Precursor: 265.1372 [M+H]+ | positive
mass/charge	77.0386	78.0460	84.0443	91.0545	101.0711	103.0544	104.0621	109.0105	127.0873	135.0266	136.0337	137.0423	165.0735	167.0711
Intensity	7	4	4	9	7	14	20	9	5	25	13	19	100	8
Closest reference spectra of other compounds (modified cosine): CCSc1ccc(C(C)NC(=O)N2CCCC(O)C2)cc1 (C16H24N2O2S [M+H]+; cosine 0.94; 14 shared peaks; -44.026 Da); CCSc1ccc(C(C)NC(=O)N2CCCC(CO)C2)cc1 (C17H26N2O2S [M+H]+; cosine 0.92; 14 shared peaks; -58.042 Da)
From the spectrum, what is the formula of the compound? C14H20N2OS
Formula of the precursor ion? C14H21N2OS+
Key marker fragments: 91.0545 = benzyl/tropylium; 77.0386 = phenyl
Which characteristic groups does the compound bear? urea, thioether, benzene ring
Suggested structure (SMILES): CCSc1ccc(C(C)NC(=O)N2CCC2)cc1
Which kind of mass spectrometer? Bruker timsTOF Pro 2
Collision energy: stepped 20/40/60 eV
CCS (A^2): 166.1
